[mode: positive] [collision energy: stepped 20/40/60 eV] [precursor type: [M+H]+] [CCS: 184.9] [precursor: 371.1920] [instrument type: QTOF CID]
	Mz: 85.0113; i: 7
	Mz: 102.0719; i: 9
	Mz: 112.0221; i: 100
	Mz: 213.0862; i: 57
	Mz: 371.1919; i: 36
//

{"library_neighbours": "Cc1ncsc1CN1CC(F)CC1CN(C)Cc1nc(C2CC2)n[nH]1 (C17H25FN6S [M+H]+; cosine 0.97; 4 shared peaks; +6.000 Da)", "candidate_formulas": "C17H27FN4O2S (+2.3 ppm), C14H31N2O7P (-5.8 ppm), C14H29Cl2FN6 (+8.8 ppm), C16H27ClN6O2 (-9.9 ppm); 63 CHNOPSFCl formulas within 10 ppm", "formula": "C17H27FN4O2S", "smiles": "Cc1ncsc1CN1CC(F)CC1CN(C)CC(=O)N1CCOCC1"}
